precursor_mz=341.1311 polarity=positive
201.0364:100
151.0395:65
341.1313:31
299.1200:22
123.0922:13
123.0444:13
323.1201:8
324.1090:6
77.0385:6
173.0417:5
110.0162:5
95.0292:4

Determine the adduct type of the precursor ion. [M+H]+. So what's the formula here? C16H18F2N2O4. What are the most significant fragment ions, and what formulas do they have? 299.1200 C14H17F2N2O3+, 201.0364 C9H7F2O3+, 151.0395 C8H7O3+. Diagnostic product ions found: 77.0385 = phenyl. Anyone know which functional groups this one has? amide, lactam, methoxy, benzene ring, pyrrolidine. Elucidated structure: C1CC2CNC(=O)CC1N2C(=O)c1ccc(OC(F)F)c(OC)c1. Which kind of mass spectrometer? Bruker timsTOF Pro 2. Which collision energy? 20/40/60 eV combined. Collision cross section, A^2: 177.1.
